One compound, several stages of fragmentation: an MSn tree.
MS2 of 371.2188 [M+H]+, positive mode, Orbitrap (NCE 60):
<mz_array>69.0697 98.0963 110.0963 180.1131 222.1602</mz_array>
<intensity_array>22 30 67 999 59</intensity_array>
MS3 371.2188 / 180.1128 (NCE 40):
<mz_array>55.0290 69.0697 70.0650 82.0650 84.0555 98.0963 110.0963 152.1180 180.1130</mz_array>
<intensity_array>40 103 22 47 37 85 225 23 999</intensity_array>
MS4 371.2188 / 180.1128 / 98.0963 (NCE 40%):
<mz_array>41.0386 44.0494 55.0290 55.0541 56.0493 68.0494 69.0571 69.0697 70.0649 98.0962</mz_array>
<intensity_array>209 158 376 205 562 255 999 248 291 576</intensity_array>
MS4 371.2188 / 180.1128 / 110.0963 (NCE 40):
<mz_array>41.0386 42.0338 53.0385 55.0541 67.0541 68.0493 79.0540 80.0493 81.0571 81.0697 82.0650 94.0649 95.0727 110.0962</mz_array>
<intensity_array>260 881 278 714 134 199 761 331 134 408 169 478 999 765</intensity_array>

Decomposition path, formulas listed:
C19H27N6O2+, minus C10H13N3O gives C9H14N3O+, minus C3H2N2O gives C6H12N+
C19H27N6O2+, minus C10H13N3O gives C9H14N3O+, minus C2H2N2O gives C7H12N+
FORMULA	C19H26N6O2
SMILES	Cc1cn2nc(OCC3CCN(Cc4nc(C(C)C)no4)CC3)ccc2n1
